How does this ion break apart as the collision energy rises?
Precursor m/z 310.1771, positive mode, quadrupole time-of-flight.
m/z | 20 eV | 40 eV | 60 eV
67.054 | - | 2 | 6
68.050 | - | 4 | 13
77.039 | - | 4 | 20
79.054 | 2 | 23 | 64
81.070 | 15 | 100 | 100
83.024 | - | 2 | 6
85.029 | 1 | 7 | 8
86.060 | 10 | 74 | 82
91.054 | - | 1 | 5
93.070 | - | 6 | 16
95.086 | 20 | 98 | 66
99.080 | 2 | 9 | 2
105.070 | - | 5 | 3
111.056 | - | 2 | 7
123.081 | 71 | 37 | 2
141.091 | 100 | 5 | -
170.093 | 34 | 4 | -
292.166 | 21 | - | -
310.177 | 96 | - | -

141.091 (C8H13O2+) rules the low-energy spectrum, and 81.070 (C6H9+) rules the high-energy one.
adduct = [M+H]+
fragments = 292.166 C15H22N3O3+; 170.093 C7H12N3O2+; 141.091 C8H13O2+; 123.081 C8H11O+; 95.086 C7H11+; 93.070 C7H9+; 86.060 C4H8NO+; 81.070 C6H9+
formula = C15H23N3O4
smiles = n1oc(C2CC(O)CN2C(=O)CCC2CCC(C)O2)nc1C
